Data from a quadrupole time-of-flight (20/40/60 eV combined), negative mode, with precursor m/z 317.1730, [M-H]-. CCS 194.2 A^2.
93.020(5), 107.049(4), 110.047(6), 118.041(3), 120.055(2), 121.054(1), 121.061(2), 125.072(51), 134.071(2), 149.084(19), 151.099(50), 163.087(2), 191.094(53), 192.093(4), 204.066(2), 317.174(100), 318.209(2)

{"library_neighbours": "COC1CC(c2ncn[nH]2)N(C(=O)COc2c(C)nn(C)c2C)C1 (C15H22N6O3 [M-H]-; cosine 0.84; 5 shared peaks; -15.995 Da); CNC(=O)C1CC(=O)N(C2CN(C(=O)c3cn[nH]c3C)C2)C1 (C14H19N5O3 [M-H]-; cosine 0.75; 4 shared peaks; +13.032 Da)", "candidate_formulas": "C15H22N6O2 (-0.5 ppm), C10H22F4N6O (+3.6 ppm), C20H27FS (-4.6 ppm), C17H31ClOS (+5.9 ppm), C13H21F3N6 (+7.2 ppm); 23 CHNOPSFCl formulas within 10 ppm", "formula": "C15H22N6O2", "smiles": "Cc1nn(C)c(C)c1OCC(=O)N1CCCCC1c1nc[nH]n1", "name": "1-[2-(1H-1,2,4-triazol-3-yl)piperidin-1-yl]-2-[(1,3,5-trimethyl-1H-pyrazol-4-yl)oxy]ethan-1-one"}
